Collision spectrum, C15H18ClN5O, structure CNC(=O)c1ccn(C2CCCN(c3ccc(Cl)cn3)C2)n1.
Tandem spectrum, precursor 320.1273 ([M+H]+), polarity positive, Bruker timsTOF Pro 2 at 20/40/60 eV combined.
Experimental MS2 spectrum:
n	mass	Intensity	Ion
1	111.9956	12	C5H3ClN+
2	131.0616	6
3	132.0693	3
4	139.0066	2	C6H4ClN2+
5	141.0225	23	C6H6ClN2+
6	153.0227	4	C7H6ClN2+
7	167.0381	25	C8H8ClN2+
8	195.0696	100	C10H12ClN2+
9	320.1280	24	C15H19ClN5O+
